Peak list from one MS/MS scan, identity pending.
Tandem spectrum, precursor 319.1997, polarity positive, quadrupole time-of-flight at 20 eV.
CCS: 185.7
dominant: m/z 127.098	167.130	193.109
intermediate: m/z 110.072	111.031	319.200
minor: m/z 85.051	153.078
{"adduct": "[M+H]+", "neutral_mass": "318.1917", "formula": "C14H22N8O", "rdbe": "8", "smiles": "O=C(NCCCc1nc[nH]n1)Nc1ncn(C2CCCCC2)n1"}
